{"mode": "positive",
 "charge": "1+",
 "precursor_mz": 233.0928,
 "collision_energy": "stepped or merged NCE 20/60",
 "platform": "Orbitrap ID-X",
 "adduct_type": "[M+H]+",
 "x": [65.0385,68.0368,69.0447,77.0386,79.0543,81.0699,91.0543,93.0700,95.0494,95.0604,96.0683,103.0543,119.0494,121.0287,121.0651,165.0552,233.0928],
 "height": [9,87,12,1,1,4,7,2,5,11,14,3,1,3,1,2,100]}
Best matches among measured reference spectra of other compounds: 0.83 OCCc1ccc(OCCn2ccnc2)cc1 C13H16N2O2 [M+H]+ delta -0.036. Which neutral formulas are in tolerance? C7H15F3N2OS (-0.8 ppm), C9H13FN2O4 (-1.8 ppm), C12H12N2O3 (+3.2 ppm); 6 CHNOPSFCl formulas within 5 ppm. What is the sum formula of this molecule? C12H12N2O3. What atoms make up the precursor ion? C12H13N2O3+. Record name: Dazoxiben. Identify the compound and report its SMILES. O=C(O)c1ccc(OCCn2ccnc2)cc1.
